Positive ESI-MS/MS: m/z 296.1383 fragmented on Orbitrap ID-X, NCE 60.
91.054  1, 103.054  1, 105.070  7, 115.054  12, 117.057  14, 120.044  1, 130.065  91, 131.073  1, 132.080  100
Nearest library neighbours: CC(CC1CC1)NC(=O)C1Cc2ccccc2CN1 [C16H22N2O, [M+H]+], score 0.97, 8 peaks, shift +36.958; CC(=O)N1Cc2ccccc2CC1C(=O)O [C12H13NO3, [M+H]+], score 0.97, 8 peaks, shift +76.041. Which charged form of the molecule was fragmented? [M+H]+. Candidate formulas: C9H21N5O4S (-1.4 ppm), C10H14FN9O (+1.7 ppm), C17H17N3O2 (-3.6 ppm), C11H22ClN3O4 (+3.9 ppm), C15H16F3N3 (+4.7 ppm); 13 CHNOPSFCl formulas within 5 ppm. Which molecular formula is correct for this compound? C17H17N3O2. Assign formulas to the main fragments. 132.080 C9H10N+; 130.065 C9H8N+; 117.057 C8H7N+. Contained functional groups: amide; secondary amine; benzene ring. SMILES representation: C1c2ccccc2CNC1C(=O)Nc1ccc(C(N)=O)cc1.
